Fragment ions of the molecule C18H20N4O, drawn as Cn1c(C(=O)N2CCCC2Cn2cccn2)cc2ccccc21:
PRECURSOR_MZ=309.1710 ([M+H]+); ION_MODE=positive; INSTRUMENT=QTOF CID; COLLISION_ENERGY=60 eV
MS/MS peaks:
77.0385[2](C6H5+) 89.0387[100] 103.0546[5] 130.0656[32](C9H8N+) 144.0811[3] 158.0606[43](C10H8NO+)
Ion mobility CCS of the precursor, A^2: 175.8
